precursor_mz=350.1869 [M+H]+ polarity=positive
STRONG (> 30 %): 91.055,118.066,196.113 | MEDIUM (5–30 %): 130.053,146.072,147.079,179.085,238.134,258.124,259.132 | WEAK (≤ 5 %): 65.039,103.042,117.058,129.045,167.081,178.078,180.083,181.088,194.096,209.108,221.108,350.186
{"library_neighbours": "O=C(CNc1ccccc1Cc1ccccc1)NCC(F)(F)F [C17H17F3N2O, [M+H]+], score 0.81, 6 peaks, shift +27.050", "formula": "C21H23N3O2", "rdbe": "12", "groups": "aniline nitrogen, benzene ring", "name": "2-benzyl-N-{[5-(oxan-4-yl)-1,2,4-oxadiazol-3-yl]methyl}aniline", "smiles": "c1ccc(Cc2ccccc2NCc2noc(C3CCOCC3)n2)cc1", "instrument": "Bruker timsTOF Pro 2", "collision_energy": "stepped 20/40/60 eV", "ccs": "186.7"}
